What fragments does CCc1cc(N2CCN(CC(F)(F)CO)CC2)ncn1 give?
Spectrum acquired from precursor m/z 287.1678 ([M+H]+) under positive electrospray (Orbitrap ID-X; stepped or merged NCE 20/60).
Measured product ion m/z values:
HIGH (>30%)	287.168, 150.103
MID (5-30%)	123.092, 109.076, 175.087, 136.087, 106.065, 109.039, 137.095, 108.068
LOW (<5%)	122.084, 135.079, 56.049, 70.065, 81.044, 176.118, 193.145, 53.038, 164.118, 80.049
